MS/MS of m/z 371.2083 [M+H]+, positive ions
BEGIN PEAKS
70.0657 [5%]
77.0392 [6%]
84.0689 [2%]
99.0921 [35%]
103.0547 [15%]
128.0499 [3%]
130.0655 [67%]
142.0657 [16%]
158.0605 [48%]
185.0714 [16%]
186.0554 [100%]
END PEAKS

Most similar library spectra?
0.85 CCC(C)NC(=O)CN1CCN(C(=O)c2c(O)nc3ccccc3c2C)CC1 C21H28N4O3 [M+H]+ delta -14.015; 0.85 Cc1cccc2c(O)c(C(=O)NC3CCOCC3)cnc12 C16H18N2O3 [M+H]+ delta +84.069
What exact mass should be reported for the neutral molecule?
370.2005
Which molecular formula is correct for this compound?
C20H26N4O3
Detected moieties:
amide; tertiary amine; benzene ring; pyridine; piperazine
Deduced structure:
Cc1cccc2c(O)c(C(=O)N3CCN(CC(=O)NC(C)C)CC3)cnc12
Instrument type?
Bruker timsTOF Pro 2
Collision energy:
60 eV
Collision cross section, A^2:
195.2
